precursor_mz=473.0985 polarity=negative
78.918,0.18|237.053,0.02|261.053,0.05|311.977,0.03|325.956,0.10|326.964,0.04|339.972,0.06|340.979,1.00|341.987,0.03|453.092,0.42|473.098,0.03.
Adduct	[M-H]-
Formula	C22H24BrFN4O2
Fragments	453.092 C22H22BrN4O2-, 340.979 C15H8BrN3O2-, 78.918 Br-
Name	Vandetanib
Smiles	COc1cc2c(Nc3ccc(Br)cc3F)ncnc2cc1OCC1CCN(C)CC1
Instrument	Orbitrap ID-X
Collision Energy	30% (normalized)
